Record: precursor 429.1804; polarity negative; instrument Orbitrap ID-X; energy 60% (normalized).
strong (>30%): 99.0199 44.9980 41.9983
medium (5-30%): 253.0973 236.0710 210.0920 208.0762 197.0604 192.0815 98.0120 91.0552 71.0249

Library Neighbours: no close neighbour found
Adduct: [M+HCOO]-
Formula: C25H24N2O2
Smiles: O=C(CNC(=O)c1ccc(-c2ccccc2)cc1)NC1CCCc2ccccc21
